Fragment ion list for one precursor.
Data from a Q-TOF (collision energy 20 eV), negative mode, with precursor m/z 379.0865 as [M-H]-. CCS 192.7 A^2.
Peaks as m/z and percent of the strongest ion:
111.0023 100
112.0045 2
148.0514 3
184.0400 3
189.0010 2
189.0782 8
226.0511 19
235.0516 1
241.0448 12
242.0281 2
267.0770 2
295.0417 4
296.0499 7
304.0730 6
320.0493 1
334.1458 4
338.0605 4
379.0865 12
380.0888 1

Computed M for [M-H]-: 379.0865 + 1.0073 = 380.0938
The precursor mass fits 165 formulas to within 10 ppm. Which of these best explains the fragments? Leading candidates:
C11H20N6O5S2 +0.3 ppm, 97%
C19H16N4O3S -1.4 ppm, 97%
C16H14F2N4O5 +1.4 ppm, 97%
On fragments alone C19H16N4O3S and C11H20N6O5S2 are a draw. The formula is C19H16N4O3S (-1.4 ppm, RDBE 14).
With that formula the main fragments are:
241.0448 C13H9N2OS-, loss of C6H6N2O2
226.0511 C13H8NO3-, loss of C6H7N3S
111.0023 C4H3N2S-, loss of C15H12N2O3
Candidate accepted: Cc1noc(C)c1NC(=O)c1oc2ccccc2c1CSc1ncccn1, C19H16N4O3S.
